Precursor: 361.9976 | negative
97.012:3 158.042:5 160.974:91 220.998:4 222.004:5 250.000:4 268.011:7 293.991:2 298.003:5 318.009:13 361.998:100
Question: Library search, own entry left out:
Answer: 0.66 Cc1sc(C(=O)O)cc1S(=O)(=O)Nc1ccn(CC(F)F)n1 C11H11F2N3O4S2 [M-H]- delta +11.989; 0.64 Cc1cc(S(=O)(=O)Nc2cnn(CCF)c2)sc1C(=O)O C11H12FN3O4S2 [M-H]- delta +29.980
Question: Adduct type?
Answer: [M-H]-
Question: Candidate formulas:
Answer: C11H5F4N5O3S (-0.1 ppm), C13H11F2NO5S2 (+0.6 ppm), C15H8F2N3O2PS (+1.6 ppm), C11H9NO13 (-6.9 ppm), C10H8Cl2F5N5 (-7.8 ppm); 136 CHNOPSFCl formulas within 10 ppm
Question: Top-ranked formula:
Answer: C13H11F2NO5S2
Question: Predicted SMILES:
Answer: Cc1ccc(S(=O)(=O)Nc2ccc(OC(F)F)c(C(=O)O)c2)s1
Question: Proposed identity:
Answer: 2-(difluoromethoxy)-5-(5-methylthiophene-2-sulfonamido)benzoic acid
Question: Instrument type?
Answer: Bruker timsTOF Pro 2
Question: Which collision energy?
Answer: 20 eV
Question: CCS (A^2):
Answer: 173.6
